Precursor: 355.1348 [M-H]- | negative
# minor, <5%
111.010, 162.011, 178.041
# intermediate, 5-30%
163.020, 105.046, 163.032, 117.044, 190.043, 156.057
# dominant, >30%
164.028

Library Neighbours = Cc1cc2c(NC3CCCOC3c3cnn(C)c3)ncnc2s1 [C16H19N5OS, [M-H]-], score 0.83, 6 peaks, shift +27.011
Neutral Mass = 356.1419
Candidate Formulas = C17H20N6OS (+0.4 ppm), C14H18F6N4 (-4.2 ppm), C10H21FN6O7 (-9.8 ppm); 80 CHNOPSFCl formulas within 10 ppm
Formula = C17H20N6OS
Fragments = 190.043 C9H8N3S-; 164.028 C7H6N3S-; 163.032 C8H7N2S-; 105.046 C6H5N2-
Groups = amide, piperazine, thiophene, imidazole, pyrimidine
Smiles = Cc1cc2c(N3CCN(C(=O)CCc4c[nH]cn4)CC3)ncnc2s1
Instrument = Bruker timsTOF Pro 2
Collision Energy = 60 eV
Ccs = 194.7
